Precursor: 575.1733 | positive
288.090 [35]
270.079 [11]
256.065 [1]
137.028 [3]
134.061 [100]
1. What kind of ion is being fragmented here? [2M+H]+
2. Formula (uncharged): C12H17NO5S
3. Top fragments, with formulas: 288.090 C12H18NO5S+; 270.079 C12H16NO4S+; 134.061 C8H8NO+
4. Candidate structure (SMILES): COC(C)CS(=O)(=O)Nc1ccc(C(=O)O)cc1C
5. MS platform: Bruker timsTOF Pro 2
6. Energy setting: 20 eV
7. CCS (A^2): 220.7
